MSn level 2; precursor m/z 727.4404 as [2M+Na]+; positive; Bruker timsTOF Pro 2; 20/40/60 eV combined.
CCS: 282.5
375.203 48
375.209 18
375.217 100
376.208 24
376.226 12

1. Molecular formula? C21H28N4O
